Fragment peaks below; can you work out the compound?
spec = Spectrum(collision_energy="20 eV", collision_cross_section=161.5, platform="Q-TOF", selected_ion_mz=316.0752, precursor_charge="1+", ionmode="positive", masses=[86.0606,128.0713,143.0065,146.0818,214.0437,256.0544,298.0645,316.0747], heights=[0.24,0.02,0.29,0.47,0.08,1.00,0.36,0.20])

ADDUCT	[M+H]+
FORMULA	C14H15ClFNO4
GROUPS	carboxylic acid; amide; benzene ring; morpholine; aryl fluoride; aryl chloride
SMILES	O=C(O)CC1COCCN1C(=O)Cc1c(F)cccc1Cl
NAME	2-{4-[2-(2-chloro-6-fluorophenyl)acetyl]morpholin-3-yl}acetic acid
